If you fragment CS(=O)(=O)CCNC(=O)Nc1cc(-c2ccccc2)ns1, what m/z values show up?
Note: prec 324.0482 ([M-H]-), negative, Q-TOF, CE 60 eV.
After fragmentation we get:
high (above 30% of base peak): 175.033 [C9H7N2S-]; 78.987 [CH3O2S-]; 63.962 [O2S-]
mid (5-30%): 200.027; 143.074; 143.067; 143.060
CCS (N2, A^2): 176.5
